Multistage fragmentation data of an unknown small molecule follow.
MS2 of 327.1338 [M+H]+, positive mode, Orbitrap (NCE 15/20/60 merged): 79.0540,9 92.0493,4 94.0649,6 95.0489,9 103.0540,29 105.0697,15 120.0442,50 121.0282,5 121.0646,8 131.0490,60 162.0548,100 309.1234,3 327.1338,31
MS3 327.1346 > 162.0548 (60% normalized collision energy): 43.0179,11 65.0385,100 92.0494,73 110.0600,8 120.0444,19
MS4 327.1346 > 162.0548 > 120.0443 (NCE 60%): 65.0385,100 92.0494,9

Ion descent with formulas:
C18H19N2O4+ -(C9H11NO2)-> C9H8NO2+ -(C2H2O)-> C7H6NO+
Which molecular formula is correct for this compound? C18H18N2O4
Any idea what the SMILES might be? C(Cc1ccc(C(=O)O)cc1)NC(=O)c1ccc(NC(C)=O)cc1
